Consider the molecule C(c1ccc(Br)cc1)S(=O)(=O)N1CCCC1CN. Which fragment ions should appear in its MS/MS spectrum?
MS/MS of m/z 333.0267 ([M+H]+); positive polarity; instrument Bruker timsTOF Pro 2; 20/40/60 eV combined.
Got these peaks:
{84.082, 56};{89.040, 57};{90.047, 91};{118.033, 227};{147.059, 71};{168.965, 1000};{252.039, 121};{269.065, 34};{333.028, 92}
CCS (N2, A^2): 164.7
